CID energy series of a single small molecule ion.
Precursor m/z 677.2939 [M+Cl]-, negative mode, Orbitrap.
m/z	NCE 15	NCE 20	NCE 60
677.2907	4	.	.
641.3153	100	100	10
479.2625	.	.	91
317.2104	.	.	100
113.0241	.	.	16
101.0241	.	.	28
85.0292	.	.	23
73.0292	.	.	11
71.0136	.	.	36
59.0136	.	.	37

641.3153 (C32H49O13-) is most intense at low collision energy but is overtaken by 317.2104 (C20H29O3-) at high collision energy.
Note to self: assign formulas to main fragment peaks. 641.3153 C32H49O13-, 479.2625 C26H39O8-, 317.2104 C20H29O3-, 113.0241 C5H5O3-, 101.0241 C4H5O3-, 85.0292 C4H5O2-, 73.0292 C3H5O2-, 71.0136 C3H3O2-
Which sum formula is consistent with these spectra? C32H50O13
What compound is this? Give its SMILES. C=C1CC23CCC4C(C)(C(=O)O)CCCC4(C)C2CCC1(OC1OC(CO)C(O)C(O)C1OC1OC(CO)C(O)C(O)C1O)C3
What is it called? Steviolbioside
Organism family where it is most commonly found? Asteraceae
